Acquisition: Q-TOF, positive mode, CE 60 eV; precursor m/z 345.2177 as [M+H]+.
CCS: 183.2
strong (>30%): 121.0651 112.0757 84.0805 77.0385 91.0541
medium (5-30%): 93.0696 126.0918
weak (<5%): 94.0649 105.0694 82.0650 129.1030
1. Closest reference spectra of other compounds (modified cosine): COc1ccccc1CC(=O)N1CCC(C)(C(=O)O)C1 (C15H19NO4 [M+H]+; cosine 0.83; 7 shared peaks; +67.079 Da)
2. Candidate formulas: C13H28N8OS (-0.7 ppm), C20H28N2O3 (+1.3 ppm), C15H28F4N2O2 (+5.0 ppm); 27 CHNOPSFCl formulas within 10 ppm
3. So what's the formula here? C20H28N2O3
4. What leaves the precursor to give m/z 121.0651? C12H20N2O2
5. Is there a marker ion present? 91.0541 = benzyl/tropylium; 84.0805 = tetrahydropyridinium (piperidine type); 77.0385 = phenyl
6. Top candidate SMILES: C1CC(C(=O)NCc2ccc(C)cc2OCC2CC2)CCN1C(C)=O
7. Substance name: 1-acetyl-N-{[2-(cyclopropylmethoxy)-4-methylphenyl]methyl}piperidine-4-carboxamide
